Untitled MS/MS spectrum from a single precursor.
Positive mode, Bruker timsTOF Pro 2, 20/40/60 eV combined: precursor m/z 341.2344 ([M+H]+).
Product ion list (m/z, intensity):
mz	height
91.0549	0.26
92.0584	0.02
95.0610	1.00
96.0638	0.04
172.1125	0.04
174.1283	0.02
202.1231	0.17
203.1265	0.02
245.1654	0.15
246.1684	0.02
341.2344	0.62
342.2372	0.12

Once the [M+H]+ adduct is accounted for, M = 341.2344 - 1.0073 = 340.2271 Da.
Accurate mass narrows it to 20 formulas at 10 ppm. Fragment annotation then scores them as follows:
C17H29FN4O2 -1.0 ppm, 69%
C20H28N4O +2.4 ppm, 88%
C18H33N2O2P -2.5 ppm, 69%
C13H25FN10 +6.9 ppm, 88%
C17H32N4OS -7.5 ppm, 68%
The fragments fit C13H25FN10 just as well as C20H28N4O, but the true formula is C20H28N4O (+2.4 ppm, RDBE 9).
Can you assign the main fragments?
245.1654 C15H21N2O+, loss of C5H8N2
202.1231 C13H16NO+, loss of C7H13N3
172.1125 C12H14N+, loss of C8H15N3O
95.0610 C5H7N2+, loss of C15H22N2O
91.0549 C7H7+, loss of C13H22N4O; benzyl/tropylium
Which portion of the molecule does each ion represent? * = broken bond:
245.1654 *N(CC)C(=O)C1CCN(Cc2ccccc2)CC1
202.1231 *C(=O)C1CCN(Cc2ccccc2)CC1
172.1125 *C1CCN(Cc2ccccc2)CC1
95.0610 *Cc1cnn(C)c1
This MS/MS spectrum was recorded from CCN(Cc1cnn(C)c1)C(=O)C1CCN(Cc2ccccc2)CC1, which has the formula C20H28N4O.
